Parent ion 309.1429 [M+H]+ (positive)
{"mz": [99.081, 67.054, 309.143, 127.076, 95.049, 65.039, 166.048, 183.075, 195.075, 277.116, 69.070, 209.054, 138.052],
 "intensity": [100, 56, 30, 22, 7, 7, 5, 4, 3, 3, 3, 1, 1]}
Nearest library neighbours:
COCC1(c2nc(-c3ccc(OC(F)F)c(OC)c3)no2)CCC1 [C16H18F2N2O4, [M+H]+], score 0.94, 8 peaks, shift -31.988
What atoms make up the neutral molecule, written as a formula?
C13H19F3N2O3
Note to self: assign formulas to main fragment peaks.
127.076 C7H11O2+; 99.081 C6H11O+; 67.054 C5H7+
What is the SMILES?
COCC1(C(=O)N2CC(C(N)=O)C(C(F)(F)F)C2)CCC1
Compound:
(3S,4S)-1-[1-(methoxymethyl)cyclobutanecarbonyl]-4-(trifluoromethyl)pyrrolidine-3-carboxamide
Which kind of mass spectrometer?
Bruker timsTOF Pro 2
Which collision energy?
stepped 20/40/60 eV
Collision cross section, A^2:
160.5
